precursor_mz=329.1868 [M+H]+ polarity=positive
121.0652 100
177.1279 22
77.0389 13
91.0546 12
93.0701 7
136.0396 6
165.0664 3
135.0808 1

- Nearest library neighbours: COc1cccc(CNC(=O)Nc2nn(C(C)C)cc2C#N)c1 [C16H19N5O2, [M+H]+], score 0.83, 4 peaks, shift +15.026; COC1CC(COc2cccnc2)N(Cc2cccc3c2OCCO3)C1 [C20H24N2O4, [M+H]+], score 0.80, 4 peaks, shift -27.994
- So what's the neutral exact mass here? 328.1787
- What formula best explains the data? C19H24N2O3
- Any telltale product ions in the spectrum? 91.0546 = benzyl/tropylium, 77.0389 = phenyl
- Functional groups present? amide; benzene ring; pyridine
- Connectivity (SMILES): CCC(C)Oc1cc(C)ccc1CNC(=O)c1c[nH]c(C)cc1=O
- Instrument: Bruker timsTOF Pro 2
- Which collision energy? stepped 20/40/60 eV
- CCS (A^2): 185.8
